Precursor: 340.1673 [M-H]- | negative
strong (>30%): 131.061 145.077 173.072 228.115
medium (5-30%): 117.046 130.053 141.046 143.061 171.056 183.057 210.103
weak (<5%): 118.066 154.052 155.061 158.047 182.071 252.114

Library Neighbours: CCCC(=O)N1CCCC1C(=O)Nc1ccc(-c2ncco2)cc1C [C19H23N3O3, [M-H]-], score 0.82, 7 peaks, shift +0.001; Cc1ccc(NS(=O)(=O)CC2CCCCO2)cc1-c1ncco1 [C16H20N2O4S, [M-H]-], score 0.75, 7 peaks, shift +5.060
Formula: C19H23N3O3
Smiles: c1cc(NC(=O)C2CCCN2C(=O)CCC)c(C)c(-c2ncco2)c1
Instrument: Bruker timsTOF Pro 2
Collision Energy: 60 eV
Ccs: 187.2
